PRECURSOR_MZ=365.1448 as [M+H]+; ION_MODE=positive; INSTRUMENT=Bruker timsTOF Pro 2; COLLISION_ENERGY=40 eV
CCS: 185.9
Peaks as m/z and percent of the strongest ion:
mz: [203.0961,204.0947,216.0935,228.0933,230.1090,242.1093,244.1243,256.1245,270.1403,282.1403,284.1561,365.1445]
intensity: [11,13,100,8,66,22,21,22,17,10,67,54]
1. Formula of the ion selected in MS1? C17H22FN4O2S+
2. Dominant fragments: 284.1561 C17H19FN3+; 230.1090 C13H13FN3+; 216.0935 C12H11FN3+
3. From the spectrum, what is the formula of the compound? C17H21FN4O2S
4. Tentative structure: Cc1cnc(N2CCC(CS(N)(=O)=O)CC2)nc1-c1ccccc1F
